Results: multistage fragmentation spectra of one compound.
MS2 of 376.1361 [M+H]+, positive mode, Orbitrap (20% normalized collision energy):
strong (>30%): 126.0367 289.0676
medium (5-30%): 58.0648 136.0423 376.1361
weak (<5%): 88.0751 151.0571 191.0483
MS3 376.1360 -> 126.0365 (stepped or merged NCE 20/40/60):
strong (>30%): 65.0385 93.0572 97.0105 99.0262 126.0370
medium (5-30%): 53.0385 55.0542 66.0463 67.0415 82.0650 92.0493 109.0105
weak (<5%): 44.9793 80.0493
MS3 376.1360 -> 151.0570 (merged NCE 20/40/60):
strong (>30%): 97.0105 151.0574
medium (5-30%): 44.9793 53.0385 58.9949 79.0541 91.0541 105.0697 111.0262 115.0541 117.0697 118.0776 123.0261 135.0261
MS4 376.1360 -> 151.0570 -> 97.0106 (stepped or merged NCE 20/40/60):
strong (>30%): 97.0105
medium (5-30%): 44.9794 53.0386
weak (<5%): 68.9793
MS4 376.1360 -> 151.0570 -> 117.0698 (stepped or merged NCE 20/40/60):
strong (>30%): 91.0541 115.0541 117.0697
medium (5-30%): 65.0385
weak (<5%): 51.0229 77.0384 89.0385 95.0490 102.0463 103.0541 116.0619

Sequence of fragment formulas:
C15H26N3O4S2+ -(C9H18N2O4S)-> C6H8NS+
C15H26N3O4S2+ -(C6H15N3O4S)-> C9H11S+ -(C4H6)-> C5H5S+
C15H26N3O4S2+ -(C6H15N3O4S)-> C9H11S+ -(H2S)-> C9H9+
{"formula": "C15H25N3O4S2", "smiles": "CC(C)(NS(C)(=O)=O)C(=O)NCC(c1cccs1)N1CCOCC1"}
